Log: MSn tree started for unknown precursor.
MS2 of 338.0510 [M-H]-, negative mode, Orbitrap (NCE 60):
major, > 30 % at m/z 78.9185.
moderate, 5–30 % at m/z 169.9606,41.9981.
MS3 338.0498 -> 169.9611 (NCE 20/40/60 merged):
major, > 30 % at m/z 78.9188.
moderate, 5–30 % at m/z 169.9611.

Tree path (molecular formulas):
C14H17BrN3O2- -(C8H12N2O2)-> C6H5BrN-
Question: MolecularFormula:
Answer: C14H18BrN3O2
Question: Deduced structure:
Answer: NC(=O)C1CCN(CC(=O)Nc2ccc(Br)cc2)CC1
